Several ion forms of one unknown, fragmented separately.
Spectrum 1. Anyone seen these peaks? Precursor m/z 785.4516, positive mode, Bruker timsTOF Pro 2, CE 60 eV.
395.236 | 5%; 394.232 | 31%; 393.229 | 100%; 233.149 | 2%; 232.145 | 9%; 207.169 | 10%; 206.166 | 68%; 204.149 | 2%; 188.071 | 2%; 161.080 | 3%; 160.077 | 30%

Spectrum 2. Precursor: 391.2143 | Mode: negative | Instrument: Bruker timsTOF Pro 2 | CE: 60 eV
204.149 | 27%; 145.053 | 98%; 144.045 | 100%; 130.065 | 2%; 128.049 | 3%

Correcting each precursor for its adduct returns 392.2222 from 785.4516 as [2M+H]+; 392.2216 from 391.2143 as [M-H]-.
What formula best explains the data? C23H28N4O2
Which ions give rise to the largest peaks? from the [2M+H]+ precursor, 393.229 C23H29N4O2+; 232.145 C13H18N3O+; 206.166 C12H20N3+; 160.077 C10H10NO+
Structure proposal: COc1cccc2[nH]cc(CC(=O)Nc3cc(C)cc(N4CCN(C)CC4)c3)c12
Identify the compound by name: 2-(4-methoxy-1H-indol-3-yl)-N-[3-methyl-5-(4-methylpiperazin-1-yl)phenyl]acetamide
